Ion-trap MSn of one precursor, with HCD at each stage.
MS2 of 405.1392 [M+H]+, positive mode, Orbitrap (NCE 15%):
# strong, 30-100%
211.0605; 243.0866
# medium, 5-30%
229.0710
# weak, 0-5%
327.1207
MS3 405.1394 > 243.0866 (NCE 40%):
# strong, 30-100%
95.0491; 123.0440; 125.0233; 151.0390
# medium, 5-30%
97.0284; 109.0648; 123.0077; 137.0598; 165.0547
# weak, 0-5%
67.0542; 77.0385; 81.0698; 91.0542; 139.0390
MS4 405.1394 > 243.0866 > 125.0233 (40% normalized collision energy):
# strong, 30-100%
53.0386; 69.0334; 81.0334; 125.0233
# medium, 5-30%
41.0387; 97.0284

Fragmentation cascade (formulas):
C17H25O11+ -(C6H10O5)-> C11H15O6+ -(C5H10O3)-> C6H5O3+
Q: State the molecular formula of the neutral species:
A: C17H24O11
Q: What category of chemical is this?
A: Prenol lipids / Terpene glycosides
Q: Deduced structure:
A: COC(=O)C1=COC(OC2OC(CO)C(O)C(O)C2O)C2C(C)CC(=O)C12O
Q: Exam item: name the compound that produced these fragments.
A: Hastatoside
Q: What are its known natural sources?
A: Verbena officinalis, Penstemon secundiflorus, Verbena hastata, among others
